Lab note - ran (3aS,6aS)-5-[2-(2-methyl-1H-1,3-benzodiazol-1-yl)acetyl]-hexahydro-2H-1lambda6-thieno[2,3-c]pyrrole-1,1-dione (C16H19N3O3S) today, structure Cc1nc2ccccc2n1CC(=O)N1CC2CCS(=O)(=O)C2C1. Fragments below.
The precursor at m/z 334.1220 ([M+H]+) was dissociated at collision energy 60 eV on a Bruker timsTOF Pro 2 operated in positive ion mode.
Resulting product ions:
strong (>30%): 131.061 [C8H7N2+] 145.077 [C9H9N2+] 242.130 [C14H16N3O+]
medium (5-30%): 81.058 [C5H7N+] 82.066 [C5H8N+] 110.061 [C6H8NO+] 173.071 [C10H9N2O+]
